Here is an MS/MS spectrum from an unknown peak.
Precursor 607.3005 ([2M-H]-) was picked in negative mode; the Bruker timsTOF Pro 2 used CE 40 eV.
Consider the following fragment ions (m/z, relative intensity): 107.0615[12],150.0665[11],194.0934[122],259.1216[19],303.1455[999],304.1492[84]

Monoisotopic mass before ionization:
304.1535
What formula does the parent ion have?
C30H39N8O6-
Major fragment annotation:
303.1455 C15H19N4O3-; 194.0934 C9H12N3O2-
Formula:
C15H20N4O3
Index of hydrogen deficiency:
8
Groups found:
amide, pyrazole
Suggested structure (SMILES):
Cc1noc(C)c1CNC(=O)c1n[nH]c2c1CC(C)OC2C
